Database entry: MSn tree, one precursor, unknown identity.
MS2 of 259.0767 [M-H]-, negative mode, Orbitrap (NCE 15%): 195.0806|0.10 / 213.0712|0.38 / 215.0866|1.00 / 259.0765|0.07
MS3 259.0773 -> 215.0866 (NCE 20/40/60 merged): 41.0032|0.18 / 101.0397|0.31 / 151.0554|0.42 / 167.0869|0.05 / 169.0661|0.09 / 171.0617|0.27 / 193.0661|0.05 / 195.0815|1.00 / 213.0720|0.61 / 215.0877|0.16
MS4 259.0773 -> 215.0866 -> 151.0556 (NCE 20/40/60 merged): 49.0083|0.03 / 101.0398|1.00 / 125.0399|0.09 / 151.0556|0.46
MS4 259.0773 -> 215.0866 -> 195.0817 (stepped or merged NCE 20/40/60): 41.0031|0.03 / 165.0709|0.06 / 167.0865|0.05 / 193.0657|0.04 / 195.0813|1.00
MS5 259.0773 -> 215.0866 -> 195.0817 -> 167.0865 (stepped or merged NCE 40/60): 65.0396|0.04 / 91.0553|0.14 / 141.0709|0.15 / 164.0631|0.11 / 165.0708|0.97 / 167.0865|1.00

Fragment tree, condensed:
C15H12FO3- -(CO2)-> C14H12FO- -(C2H5FO)-> C12H7-
C15H12FO3- -(CO2)-> C14H12FO- -(FH)-> C14H11O- -(CO)-> C13H11-
1. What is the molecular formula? C15H13FO3
2. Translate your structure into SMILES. CC(O)(C(=O)O)c1ccc(-c2ccccc2)c(F)c1
